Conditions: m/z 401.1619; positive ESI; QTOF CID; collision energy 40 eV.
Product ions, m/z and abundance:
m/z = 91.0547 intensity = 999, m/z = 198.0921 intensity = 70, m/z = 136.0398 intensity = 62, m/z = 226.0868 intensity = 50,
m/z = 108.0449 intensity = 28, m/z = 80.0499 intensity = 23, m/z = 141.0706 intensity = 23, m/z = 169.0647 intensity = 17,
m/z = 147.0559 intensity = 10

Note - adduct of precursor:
[M+H]+
Provide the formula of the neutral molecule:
C23H20N4O3
Substructures:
amide, benzene ring, pyridine, pyrimidine
Structure, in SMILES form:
c1(=O)[nH]c(CN(Cc2ccccc2)C(=O)c2ccn(C)c(=O)c2)nc2ccccc12
